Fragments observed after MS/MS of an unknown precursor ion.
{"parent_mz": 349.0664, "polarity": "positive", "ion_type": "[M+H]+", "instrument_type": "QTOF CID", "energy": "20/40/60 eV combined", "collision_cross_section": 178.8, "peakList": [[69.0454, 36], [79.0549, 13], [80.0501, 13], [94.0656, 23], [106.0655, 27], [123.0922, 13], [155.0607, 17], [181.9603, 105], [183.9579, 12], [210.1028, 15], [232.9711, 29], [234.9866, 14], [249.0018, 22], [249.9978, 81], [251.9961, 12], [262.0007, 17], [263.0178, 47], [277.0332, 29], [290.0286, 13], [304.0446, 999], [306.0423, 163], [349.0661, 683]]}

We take [M+H]+, so the intact neutral weighs 349.0664 - 1.0073 = 348.0591 Da.
The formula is C15H17BrN4O (+1.6 ppm, RDBE 9).
Explaining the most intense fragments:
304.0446 C14H15BrN3+, loss of formamide (or NH3 + CO) (CH3NO)
249.9978 C10H9BrN3+, loss of C5H9NO
69.0454 C3H5N2+, loss of C12H13BrN2O
Identity: (2R)-2-{[2-(4-bromophenyl)pyrimidin-4-yl]amino}-3-methylbutanamide, C15H17BrN4O, structure CC(C)C(Nc1ccnc(-c2ccc(Br)cc2)n1)C(N)=O.
